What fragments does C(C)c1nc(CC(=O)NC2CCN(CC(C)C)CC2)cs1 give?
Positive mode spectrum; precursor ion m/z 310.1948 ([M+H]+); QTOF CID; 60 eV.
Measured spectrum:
67.055 8
70.065 10
70.995 60
82.065 16
84.081 91
86.098 4
96.081 3
98.097 33
110.097 56
124.113 5
125.121 17
126.038 100
140.144 52
153.050 3
154.033 17
Collision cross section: 177.3
